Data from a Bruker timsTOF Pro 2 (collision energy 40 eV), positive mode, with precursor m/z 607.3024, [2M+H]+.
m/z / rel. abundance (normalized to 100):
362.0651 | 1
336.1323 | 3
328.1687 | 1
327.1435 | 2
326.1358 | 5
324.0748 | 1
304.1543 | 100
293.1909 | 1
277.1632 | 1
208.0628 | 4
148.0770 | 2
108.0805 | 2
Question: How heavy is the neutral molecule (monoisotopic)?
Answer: 303.1471
Question: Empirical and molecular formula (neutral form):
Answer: C17H21NO4
Question: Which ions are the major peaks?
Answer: 304.1543 C17H22NO4+
Question: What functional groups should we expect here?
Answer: carboxylic acid, amide, benzene ring
Question: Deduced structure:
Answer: C(Oc1ccc(NC(=O)C2CCC=CCC2)c(C)c1)C(=O)O
